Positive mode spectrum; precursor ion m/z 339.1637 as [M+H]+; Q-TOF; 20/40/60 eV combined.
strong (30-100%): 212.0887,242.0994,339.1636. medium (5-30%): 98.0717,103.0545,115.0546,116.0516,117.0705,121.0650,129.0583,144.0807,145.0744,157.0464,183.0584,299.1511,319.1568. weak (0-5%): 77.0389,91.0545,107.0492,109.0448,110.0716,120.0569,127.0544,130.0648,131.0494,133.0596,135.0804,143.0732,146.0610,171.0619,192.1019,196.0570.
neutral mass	338.1554
formula	C16H20F2N4O2
fragments	242.0994 C12H14F2NO2+; 212.0887 C11H12F2NO+; 157.0464 C8H7F2O+
groups	tertiary amine, benzene ring, morpholine
smiles	Cc1nnc(CN2CCOC(c3cccc(OC(F)F)c3)C2)n1C
